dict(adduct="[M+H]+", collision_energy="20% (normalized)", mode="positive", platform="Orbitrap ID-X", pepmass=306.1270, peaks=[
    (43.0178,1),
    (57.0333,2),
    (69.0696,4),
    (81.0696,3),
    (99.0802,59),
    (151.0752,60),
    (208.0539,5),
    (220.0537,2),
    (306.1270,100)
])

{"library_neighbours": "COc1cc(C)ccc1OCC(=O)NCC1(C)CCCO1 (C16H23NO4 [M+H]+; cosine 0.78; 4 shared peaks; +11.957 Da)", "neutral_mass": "305.1198", "formula": "C15H19N3O2S", "fragments": "208.0539 C9H10N3OS+, 99.0802 C6H11O+, 69.0696 C5H9+", "rdbe": "8", "smiles": "O=C(Cc1cccs1)Nc1cnn(CC2CCOCC2)c1"}
